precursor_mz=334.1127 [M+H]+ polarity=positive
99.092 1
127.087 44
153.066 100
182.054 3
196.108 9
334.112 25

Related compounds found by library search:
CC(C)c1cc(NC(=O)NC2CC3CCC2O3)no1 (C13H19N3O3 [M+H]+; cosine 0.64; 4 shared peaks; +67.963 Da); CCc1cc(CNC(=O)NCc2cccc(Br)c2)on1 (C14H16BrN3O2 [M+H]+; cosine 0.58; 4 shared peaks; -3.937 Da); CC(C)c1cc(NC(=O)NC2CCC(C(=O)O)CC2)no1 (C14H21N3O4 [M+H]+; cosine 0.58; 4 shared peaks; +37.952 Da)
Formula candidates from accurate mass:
C12H14F3N5O3 (+1.6 ppm), C10H19N7O2S2 (+3.8 ppm), C14H23NO4S2 (-4.3 ppm), C15H19N5S2 (-8.3 ppm), C11H22Cl2FN3O3 (+9.6 ppm); 65 CHNOPSFCl formulas within 10 ppm
Which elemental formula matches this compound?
C12H14F3N5O3
Which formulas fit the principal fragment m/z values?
196.108 C9H14N3O2+; 153.066 C7H9N2O2+; 127.087 C6H11N2O+
What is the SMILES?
FC(F)(F)c1noc(C(C)NC(=O)Nc2cc(C(C)C)on2)n1
MS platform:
Bruker timsTOF Pro 2
Energy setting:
20 eV
CCS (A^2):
173.6
